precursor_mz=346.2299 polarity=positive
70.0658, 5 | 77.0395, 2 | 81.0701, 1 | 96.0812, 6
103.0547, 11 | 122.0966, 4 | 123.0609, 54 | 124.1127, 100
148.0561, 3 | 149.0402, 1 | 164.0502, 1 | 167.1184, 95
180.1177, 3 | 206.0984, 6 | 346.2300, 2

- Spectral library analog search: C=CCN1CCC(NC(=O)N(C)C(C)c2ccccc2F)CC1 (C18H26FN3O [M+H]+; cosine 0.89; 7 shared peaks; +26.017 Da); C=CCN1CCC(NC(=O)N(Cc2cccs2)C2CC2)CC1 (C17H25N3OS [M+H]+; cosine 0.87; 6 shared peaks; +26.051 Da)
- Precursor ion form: [M+H]+
- what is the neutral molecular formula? C20H28FN3O
- SMILES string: O=C(NC1CCN2CCCC2C1)N(CCc1cccc(F)c1)C1CC1
- Compound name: 1-cyclopropyl-1-[2-(3-fluorophenyl)ethyl]-3-(octahydroindolizin-7-yl)urea
- Instrument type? Bruker timsTOF Pro 2
- CE: 40 eV
- Collision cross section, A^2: 177.4
